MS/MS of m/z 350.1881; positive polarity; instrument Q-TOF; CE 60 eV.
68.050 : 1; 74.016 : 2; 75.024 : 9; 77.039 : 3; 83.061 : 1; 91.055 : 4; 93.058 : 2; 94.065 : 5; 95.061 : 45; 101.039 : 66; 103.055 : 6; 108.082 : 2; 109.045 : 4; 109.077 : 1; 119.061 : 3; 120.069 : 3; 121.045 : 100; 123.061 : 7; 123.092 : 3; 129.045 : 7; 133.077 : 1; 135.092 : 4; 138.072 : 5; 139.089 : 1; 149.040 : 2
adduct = [M+H]+
formula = C18H24FN3O3
smiles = COC(C)(C(=O)NCC(CO)Cc1cnn(C)c1)c1ccccc1F
name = 2-(2-fluorophenyl)-N-{3-hydroxy-2-[(1-methyl-1H-pyrazol-4-yl)methyl]propyl}-2-methoxypropanamide
